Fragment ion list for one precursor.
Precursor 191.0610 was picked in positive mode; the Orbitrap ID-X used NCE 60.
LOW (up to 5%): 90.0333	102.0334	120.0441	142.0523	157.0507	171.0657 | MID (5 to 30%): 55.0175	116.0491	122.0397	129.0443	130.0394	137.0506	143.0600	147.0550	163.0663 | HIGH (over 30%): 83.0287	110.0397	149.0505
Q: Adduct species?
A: [M+H-H2O]+
Q: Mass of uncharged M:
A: 208.0648
Q: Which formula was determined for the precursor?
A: C10H8FN2O+
Q: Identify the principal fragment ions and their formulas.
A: 163.0663 C9H8FN2+, 149.0505 C8H6FN2+, 137.0506 C7H6FN2+
Q: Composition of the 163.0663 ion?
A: C9H8FN2+
Q: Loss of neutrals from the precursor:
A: CO (carbon monoxide) to 163.0663
Q: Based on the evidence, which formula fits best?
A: C10H9FN2O2
Q: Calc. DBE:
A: 7
Q: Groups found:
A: carboxylic acid; benzene ring; imidazole; aryl fluoride
Q: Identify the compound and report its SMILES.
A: O=C(O)CCc1nc2c(F)cccc2[nH]1
